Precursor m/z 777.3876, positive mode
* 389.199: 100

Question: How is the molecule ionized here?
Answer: [2M+H]+
Question: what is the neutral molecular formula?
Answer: C23H24N4O2
Question: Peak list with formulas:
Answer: 389.199 C23H25N4O2+
Question: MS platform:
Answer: Bruker timsTOF Pro 2
Question: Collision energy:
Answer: 20 eV
Question: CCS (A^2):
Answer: 288.0
